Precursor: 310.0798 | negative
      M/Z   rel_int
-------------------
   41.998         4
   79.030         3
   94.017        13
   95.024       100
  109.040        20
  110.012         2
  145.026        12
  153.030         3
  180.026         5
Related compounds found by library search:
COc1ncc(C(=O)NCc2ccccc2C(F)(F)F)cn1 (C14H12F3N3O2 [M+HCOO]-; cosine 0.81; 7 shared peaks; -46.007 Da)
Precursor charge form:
[M-H]-
What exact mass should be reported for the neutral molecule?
311.0882
What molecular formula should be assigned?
C14H12F3N3O2
Do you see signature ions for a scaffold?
41.998 = cyanate
Proposed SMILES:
COc1ncc(C(=O)NCc2ccc(C(F)(F)F)cc2)cn1
What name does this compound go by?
2-METHOXY-N-{[4-(TRIFLUOROMETHYL)PHENYL]METHYL}PYRIMIDINE-5-CARBOXAMIDE
Which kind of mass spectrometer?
Orbitrap ID-X
Which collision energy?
60% (normalized)
